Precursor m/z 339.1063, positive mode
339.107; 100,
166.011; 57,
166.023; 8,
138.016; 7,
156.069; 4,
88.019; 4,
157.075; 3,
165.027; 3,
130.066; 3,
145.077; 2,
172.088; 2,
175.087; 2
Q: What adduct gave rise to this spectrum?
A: [M+H]+
Q: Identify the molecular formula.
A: C18H12F2N4O
Q: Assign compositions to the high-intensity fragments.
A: 166.011 C8H2F2NO+, 138.016 C7H2F2N+
Q: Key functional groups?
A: amide, nitrile, benzene ring, pyrazole, aryl fluoride
Q: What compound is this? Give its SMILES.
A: n1ccc(NC(=O)c2c(F)cc(C#N)cc2F)n1-c1ccccc1C
Q: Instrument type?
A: Bruker timsTOF Pro 2
Q: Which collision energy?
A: stepped 20/40/60 eV
Q: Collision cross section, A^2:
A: 177.7
